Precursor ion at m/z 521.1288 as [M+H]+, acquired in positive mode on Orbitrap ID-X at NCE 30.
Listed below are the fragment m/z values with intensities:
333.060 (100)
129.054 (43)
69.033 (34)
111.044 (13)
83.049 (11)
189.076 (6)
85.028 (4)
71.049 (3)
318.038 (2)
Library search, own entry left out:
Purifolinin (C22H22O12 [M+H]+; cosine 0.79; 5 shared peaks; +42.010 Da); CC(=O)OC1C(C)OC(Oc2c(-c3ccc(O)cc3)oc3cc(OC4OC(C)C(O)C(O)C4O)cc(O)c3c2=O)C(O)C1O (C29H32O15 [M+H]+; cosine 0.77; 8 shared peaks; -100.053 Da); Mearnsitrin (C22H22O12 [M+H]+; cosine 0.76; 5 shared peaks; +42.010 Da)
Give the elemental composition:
C24H24O13
Give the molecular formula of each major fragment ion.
333.060 C16H13O8+, 129.054 C6H9O3+, 69.033 C4H5O+
So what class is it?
Flavonoid glycosides
Substructures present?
ester; phenol; alcohol; methoxy; benzene ring
Deduced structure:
COc1c(O)cc(-c2oc3cc(O)cc(O)c3c(=O)c2OC2OC(C)C(OC(C)=O)C(O)C2O)cc1O
Isolated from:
Syzygium cumini
